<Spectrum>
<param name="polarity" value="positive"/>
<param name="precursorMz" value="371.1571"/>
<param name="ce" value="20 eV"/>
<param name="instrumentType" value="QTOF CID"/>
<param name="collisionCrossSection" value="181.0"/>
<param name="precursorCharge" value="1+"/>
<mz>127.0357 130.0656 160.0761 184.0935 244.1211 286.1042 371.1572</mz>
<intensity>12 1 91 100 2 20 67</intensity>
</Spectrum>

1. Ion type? [M+H]+
2. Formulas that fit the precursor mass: C21H20F2N2O2 (+1.5 ppm), C11H27ClN8S2 (+2.6 ppm), C19H25F2O3P (-3.0 ppm), C11H24FN6O5P (-8.5 ppm), C19H28FO2PS (-9.0 ppm); 90 CHNOPSFCl formulas within 10 ppm
3. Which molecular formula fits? C21H20F2N2O2
4. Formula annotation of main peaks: 184.0935 C10H12F2N+, 160.0761 C10H10NO+, 127.0357 C7H5F2+
5. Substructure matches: amide, methoxy, benzene ring, indole, aryl fluoride
6. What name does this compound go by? N-cyclopropyl-N-[(2,4-difluorophenyl)methyl]-2-(4-methoxy-1H-indol-3-yl)acetamide
7. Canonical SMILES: COc1cccc2[nH]cc(CC(=O)N(Cc3ccc(F)cc3F)C3CC3)c12
